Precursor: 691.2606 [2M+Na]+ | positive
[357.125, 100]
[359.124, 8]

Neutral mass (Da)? 334.1351. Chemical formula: C17H22N2O3S. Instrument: Bruker timsTOF Pro 2. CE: 20/40/60 eV combined. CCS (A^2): 260.9.
